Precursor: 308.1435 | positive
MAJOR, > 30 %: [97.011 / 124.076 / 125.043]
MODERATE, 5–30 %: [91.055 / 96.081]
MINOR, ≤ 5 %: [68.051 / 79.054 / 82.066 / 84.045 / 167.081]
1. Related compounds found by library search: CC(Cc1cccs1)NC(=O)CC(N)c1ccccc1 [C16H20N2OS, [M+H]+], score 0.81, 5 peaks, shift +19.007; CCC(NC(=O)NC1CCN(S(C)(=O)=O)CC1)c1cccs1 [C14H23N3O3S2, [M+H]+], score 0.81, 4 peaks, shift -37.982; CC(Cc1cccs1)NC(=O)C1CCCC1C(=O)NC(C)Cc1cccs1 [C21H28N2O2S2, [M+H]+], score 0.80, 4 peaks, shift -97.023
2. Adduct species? [M+H]+
3. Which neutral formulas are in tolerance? C15H21N3O2S (+2.5 ppm), C13H26NO3PS (-2.9 ppm), C10H22ClN7S (+5.3 ppm); 31 CHNOPSFCl formulas within 10 ppm
4. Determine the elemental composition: C15H21N3O2S
5. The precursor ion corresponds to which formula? C15H22N3O2S+
6. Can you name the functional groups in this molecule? lactam; urea; thiophene
7. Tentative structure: CCC(NC(=O)NC1CC(=O)N(C2CC2)C1)c1cccs1
8. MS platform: Bruker timsTOF Pro 2
9. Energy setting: 40 eV
10. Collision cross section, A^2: 171.0
